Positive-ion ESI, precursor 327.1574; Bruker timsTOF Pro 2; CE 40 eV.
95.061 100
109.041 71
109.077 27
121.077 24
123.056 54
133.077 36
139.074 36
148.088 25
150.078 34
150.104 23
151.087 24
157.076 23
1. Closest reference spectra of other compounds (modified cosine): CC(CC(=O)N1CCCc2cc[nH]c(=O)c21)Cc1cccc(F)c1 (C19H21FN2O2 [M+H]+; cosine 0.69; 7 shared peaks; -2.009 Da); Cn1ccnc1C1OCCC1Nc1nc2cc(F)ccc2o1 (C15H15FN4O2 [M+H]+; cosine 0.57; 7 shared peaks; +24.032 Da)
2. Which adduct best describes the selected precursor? [M+H]+
3. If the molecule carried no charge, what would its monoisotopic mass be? 326.1491
4. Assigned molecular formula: C16H18N6O2
5. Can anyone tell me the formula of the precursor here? C16H19N6O2+
6. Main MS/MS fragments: 123.056 C6H7N2O+; 109.041 C5H5N2O+; 95.061 C5H7N2+
7. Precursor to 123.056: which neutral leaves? C10H12N4O
8. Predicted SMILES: Cn1nccc1C1OCCC1NC(=O)Cn1nnc2ccccc21
